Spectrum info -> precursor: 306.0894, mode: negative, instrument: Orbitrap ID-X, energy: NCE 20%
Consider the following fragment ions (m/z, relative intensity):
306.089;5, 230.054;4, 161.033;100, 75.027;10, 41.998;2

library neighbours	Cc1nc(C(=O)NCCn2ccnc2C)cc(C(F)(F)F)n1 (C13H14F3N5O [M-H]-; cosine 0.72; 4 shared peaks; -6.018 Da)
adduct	[M-H]-
neutral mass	307.0966
formula	C12H16F3N3OS
precursor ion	C12H15F3N3OS-
smiles	CC(C)SCCNC(=O)Nc1cc(C(F)(F)F)ccn1
